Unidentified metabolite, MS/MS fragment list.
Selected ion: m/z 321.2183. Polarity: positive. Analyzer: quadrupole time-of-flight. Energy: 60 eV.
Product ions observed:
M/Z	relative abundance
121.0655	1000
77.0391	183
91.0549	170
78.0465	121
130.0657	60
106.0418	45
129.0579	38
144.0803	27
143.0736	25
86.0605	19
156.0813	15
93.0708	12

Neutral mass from [M+H]+: 321.2183 - 1.0073 = 320.2110 Da.
Mass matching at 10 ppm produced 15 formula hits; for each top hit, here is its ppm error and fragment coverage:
C18H28N2O3 +3.2 ppm, 97%
C16H25FN6 -4.5 ppm, 36%
C23H28O -9.3 ppm, 89%
A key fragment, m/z 130.0657, matches C9H8N+ derived from C18H28N2O3 and has no counterpart in C23H28O.
Taking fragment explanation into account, C18H28N2O3 ranks highest (+3.2 ppm; RDBE 6).
Which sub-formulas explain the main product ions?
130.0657 C9H8N+, loss of C9H21NO3
121.0655 C8H9O+, loss of C10H20N2O2; methoxybenzyl
91.0549 C7H7+, loss of C11H22N2O3; benzyl/tropylium
78.0465 C6H6+, loss of C12H23N2O3
77.0391 C6H5+, loss of C12H24N2O3; phenyl
It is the C18H28N2O3 compound drawn as O1CCN(CC(=O)N(C)Cc2ccc(OC)cc2)C(C)(CC)C1.
